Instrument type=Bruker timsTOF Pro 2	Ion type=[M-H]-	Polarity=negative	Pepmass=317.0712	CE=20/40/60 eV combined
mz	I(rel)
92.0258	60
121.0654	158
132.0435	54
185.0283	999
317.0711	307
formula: C14H14N4O3S
rdbe: 10
smiles: CCOc1cccc(S(=O)(=O)Nc2ccc3[nH]nnc3c2)c1
